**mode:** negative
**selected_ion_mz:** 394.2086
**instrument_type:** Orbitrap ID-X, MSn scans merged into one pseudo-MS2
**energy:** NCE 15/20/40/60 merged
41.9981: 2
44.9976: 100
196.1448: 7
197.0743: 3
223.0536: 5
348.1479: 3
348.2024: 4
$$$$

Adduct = [M+HCOO]-
Candidate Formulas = C16H31NO7 (+1.0 ppm), C17H27N5O3 (-2.8 ppm), C15H26F3N5O (+4.2 ppm); 10 CHNOPSFCl formulas within 5 ppm
Formula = C17H27N5O3
Fragments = 348.2024 C17H26N5O3-, 196.1448 C10H18N3O-
